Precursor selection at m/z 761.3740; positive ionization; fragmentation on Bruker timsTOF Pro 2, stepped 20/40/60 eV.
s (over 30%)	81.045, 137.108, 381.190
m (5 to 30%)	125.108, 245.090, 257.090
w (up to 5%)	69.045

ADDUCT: [2M+H]+
FORMULA: C19H23F3N4O
PRECURSOR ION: C38H47F6N8O2+
FRAGMENTS: 381.190 C19H24F3N4O+; 257.090 C12H12F3N2O+; 245.090 C11H12F3N2O+; 125.108 C7H13N2+; 81.045 C4H5N2+
GROUPS: lactam; secondary amine; benzene ring; pyrazole; trifluoromethyl
SMILES: c1cccc(C(F)(F)F)c1N1CCC(NCc2cnn(C(C)(C)C)c2)C1=O
